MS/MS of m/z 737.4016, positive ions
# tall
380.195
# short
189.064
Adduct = [2M+Na]+
Formula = C20H27N3O3
Smiles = COc1cccc(CC2CCCN2C(=O)NC2CCN(C3CC3)C2=O)c1
Instrument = Bruker timsTOF Pro 2
Collision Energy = 40 eV
Ccs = 264.9
